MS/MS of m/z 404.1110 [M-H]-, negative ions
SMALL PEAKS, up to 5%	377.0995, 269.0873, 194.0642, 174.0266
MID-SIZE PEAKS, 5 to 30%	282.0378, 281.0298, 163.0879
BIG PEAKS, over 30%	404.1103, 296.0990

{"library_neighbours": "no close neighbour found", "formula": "C19H23N3O3S2", "fragments": "377.0995 C18H21N2O3S2-; 296.0990 C17H16N2OS-; 282.0378 C11H12N3O2S2-", "rdbe": "10", "smiles": "CN(C)S(=O)(=O)c1ccc(-c2csc(NC(=O)C3CC4CCC3C4)n2)cc1", "instrument": "Bruker timsTOF Pro 2", "collision_energy": "40 eV", "ccs": "207.5"}
